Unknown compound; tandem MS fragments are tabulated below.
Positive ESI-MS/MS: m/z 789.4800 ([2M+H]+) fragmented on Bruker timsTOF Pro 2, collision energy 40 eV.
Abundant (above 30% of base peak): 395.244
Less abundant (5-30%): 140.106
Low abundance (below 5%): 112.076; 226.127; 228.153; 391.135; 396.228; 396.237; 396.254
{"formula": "C23H30N4O2", "smiles": "O=C(N1CCc2c(ncn2CCc2ccccc2)C1)C1(N2CCOCC2)CCC1", "name": "4-{1-[1-(2-phenylethyl)-1H,4H,5H,6H,7H-imidazo[4,5-c]pyridine-5-carbonyl]cyclobutyl}morpholine"}
